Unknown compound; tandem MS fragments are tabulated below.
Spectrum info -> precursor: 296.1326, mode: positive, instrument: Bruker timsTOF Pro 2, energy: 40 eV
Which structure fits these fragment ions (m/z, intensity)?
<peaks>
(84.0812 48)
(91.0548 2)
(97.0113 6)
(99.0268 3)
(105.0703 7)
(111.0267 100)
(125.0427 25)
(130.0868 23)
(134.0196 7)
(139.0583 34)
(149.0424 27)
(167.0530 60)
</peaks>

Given [M+H]+, one obtains M = 296.1326 - 1.0073 = 295.1253 Da.
10 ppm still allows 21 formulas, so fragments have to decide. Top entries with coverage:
C15H21NO3S +3.8 ppm, 100%
C9H22N5O2PS +7.3 ppm, 92%
C8H18FN7O2S +9.0 ppm, 100%
Result: C15H21NO3S (+3.8 ppm, RDBE 6). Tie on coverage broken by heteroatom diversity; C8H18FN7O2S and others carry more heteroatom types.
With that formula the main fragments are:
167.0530 C9H11OS+, loss of C6H11NO2
149.0424 C9H9S+, loss of C6H13NO3
139.0583 C8H11S+, loss of C7H11NO3
130.0868 C6H12NO2+, loss of C9H10OS
125.0427 C7H9S+, loss of C8H13NO3
111.0267 C6H7S+, loss of C9H15NO3
84.0812 C5H10N+, loss of C10H12O3S; tetrahydropyridinium (piperidine type)
Annotation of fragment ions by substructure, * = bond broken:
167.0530 *C(=O)CCCc1ccc(C)s1
139.0583 *CCCc1ccc(C)s1
130.0868 *N1CCCCC1C(=O)O
125.0427 *CCc1ccc(C)s1
The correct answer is (2R)-1-[4-(5-methylthiophen-2-yl)butanoyl]piperidine-2-carboxylic acid, C15H21NO3S, SMILES Cc1ccc(CCCC(=O)N2CCCCC2C(=O)O)s1.
